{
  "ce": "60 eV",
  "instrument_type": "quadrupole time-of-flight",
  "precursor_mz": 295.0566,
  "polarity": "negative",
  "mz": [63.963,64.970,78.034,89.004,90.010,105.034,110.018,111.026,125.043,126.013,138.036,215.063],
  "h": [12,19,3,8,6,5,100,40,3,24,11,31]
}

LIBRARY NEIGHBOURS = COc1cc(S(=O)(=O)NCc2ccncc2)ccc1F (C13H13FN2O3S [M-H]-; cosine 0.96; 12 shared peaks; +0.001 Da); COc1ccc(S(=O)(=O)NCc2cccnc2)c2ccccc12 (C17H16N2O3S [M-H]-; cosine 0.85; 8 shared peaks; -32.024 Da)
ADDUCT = [M-H]-
FORMULA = C13H13FN2O3S
SMILES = COc1cc(S(=O)(=O)NCc2cccnc2)ccc1F
